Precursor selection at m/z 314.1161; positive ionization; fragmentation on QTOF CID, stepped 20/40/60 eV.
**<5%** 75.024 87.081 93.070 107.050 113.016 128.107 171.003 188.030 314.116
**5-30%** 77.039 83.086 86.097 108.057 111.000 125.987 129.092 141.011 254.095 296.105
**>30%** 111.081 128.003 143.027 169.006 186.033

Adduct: [M+H]+
Neutral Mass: 313.1081
Formula: C15H20ClNO4
Fragments: 186.033 C8H9ClNO2+; 169.006 C8H6ClO2+; 128.003 C6H5ClO+
Diagnostic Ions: 77.039 = phenyl
Groups: carboxylic acid, amide, methoxy, benzene ring, aryl chloride
Smiles: C(=O)(NC(C)(CC(=O)O)C(C)C)c1ccc(Cl)c(OC)c1
Name: 3-[(4-chloro-3-methoxyphenyl)formamido]-3,4-dimethylpentanoic acid
